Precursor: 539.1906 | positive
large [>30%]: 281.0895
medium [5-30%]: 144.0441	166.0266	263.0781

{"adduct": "[2M+Na]+", "formula": "C14H14N2O3", "precursor_ion": "C28H28N4NaO6+", "fragments": "281.0895 C14H14N2NaO3+; 166.0266 C9H5NNaO+; 144.0441 C9H6NO+", "name": "2-[N-cyclopropyl-1-(1H-indol-5-yl)formamido]acetic acid", "smiles": "O=C(O)CN(C(=O)c1ccc2[nH]ccc2c1)C1CC1", "instrument": "Bruker timsTOF Pro 2", "collision_energy": "20/40/60 eV combined", "ccs": "280.2"}
